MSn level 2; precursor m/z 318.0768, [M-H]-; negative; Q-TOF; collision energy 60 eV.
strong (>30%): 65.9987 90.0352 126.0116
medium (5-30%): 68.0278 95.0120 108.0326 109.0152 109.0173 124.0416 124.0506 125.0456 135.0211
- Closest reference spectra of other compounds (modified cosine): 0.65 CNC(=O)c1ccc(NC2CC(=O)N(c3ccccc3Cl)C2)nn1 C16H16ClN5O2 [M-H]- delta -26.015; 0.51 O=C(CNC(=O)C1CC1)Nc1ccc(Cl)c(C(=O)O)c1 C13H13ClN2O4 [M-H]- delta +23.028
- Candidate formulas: C14H14ClN5O2 (+1.5 ppm), C12H10FN7O3 (+3.6 ppm), C8H14F4N5O2P (+6.1 ppm), C9H16F3N3O4S (+8.5 ppm), C14H19ClFNO2S (+9.9 ppm); 68 CHNOPSFCl formulas within 10 ppm
- Give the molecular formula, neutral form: C14H14ClN5O2
- Label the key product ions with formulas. 126.0116 C6H5ClN-, 124.0506 C5H6N3O-, 124.0416 C6H6NO2-, 109.0152 C3HN4O-, 90.0352 C6H4N-
- Neutral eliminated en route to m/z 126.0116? C8H8N4O2
- Which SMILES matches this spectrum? CN(C(=O)c1c[nH]nn1)C1CCN(c2ccccc2Cl)C1=O
- Compound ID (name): N-[1-(2-chlorophenyl)-2-oxopyrrolidin-3-yl]-N-methyl-1H-1,2,3-triazole-4-carboxamide
